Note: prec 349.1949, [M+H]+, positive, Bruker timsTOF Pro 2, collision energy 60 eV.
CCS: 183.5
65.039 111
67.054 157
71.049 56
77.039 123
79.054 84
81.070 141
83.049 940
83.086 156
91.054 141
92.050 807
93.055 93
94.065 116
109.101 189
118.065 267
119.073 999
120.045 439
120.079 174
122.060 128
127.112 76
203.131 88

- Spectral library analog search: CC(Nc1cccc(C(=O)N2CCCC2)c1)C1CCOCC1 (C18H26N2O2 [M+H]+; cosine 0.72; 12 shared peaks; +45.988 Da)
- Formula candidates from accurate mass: C19H28N2O2S (+1.4 ppm), C14H28F4N2OS (+5.1 ppm), C16H30Cl2N4 (+8.2 ppm); 42 CHNOPSFCl formulas within 10 ppm
- Which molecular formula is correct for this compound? C19H28N2O2S
- Assigned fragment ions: 120.045 C7H6NO+, 119.073 C8H9N+, 118.065 C8H8N+, 109.101 C8H13+, 92.050 C6H6N+, 83.086 C6H11+, 83.049 C5H7O+, 67.054 C5H7+
- Functional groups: amide; aniline nitrogen; thioether; benzene ring
- Annotation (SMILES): CC(CC1CCOCC1)Nc1cccc(C(=O)N2CCSCC2)c1
